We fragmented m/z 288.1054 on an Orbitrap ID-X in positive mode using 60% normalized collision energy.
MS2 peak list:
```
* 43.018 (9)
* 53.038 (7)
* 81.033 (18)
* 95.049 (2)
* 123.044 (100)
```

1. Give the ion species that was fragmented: [M+H-H2O]+
2. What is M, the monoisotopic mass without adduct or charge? 305.1086
3. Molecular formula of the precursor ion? C16H18NO2S+
4. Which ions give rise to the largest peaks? 123.044 C7H7O2+, 81.033 C5H5O+, 43.018 C2H3O+
5. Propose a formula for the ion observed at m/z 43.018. C2H3O+
6. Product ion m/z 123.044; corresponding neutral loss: C9H11NS
7. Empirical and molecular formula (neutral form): C16H19NO3S
8. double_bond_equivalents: 8
9. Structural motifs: amide; alcohol; furan; thiophene
10. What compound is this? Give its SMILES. C(NC(=O)c1cc(C)oc1C)C1(O)CCCc2sccc21
